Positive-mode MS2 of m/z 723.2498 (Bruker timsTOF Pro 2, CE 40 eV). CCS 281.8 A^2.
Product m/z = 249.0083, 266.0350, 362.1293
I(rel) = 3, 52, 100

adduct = [2M+H]+
formula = C16H19N5O3S
